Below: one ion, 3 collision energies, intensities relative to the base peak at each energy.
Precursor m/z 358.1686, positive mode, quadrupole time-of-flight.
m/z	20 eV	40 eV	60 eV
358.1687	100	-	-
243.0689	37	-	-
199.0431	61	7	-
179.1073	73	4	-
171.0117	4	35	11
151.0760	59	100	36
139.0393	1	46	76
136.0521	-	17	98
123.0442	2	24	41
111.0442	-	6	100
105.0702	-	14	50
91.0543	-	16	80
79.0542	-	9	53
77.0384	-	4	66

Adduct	[M+H]+
Fragments	243.0689 C11H15O4S+, 199.0431 C9H11O3S+, 179.1073 C11H15O2+, 151.0760 C9H11O2+, 105.0702 C8H9+, 79.0542 C6H7+, 77.0384 C6H5+
Formula	C17H27NO5S
Smiles	C1(C)CN(S(=O)(=O)c2cc(OCC)c(C)cc2OCC)CC(C)O1
